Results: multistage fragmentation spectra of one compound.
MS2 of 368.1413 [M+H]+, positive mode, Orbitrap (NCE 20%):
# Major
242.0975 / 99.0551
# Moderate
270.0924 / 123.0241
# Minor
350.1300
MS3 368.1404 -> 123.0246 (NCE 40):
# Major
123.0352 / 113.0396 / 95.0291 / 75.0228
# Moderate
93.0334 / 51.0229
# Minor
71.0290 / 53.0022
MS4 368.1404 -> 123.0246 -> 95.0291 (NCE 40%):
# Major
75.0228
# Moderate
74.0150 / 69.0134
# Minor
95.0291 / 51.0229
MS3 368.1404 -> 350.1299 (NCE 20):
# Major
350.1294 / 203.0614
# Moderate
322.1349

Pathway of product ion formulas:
C20H19FN3O3+ -(C13H15N3O2)-> C7H4FO+ -(CO)-> C6H4F+
C20H19FN3O3+ -(H2O)-> C20H17FN3O2+
{"formula": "C20H18FN3O3", "smiles": "Cc1cc(NC(=O)C(Cc2ccccc2)NC(=O)c2cccc(F)c2)no1"}
